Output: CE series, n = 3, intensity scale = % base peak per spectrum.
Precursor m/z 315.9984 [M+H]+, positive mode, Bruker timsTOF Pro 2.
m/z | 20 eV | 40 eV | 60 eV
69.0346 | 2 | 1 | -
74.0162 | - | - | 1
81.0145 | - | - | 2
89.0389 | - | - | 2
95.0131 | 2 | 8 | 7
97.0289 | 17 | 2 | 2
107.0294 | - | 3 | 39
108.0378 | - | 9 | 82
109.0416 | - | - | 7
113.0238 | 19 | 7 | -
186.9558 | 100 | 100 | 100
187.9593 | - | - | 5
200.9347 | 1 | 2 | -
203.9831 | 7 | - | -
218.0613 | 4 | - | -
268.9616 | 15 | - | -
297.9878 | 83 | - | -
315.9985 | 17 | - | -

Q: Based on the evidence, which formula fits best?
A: C12H11BrFNO3
Q: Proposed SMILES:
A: O=C(O)C1(C(=O)NCc2cc(F)ccc2Br)CC1
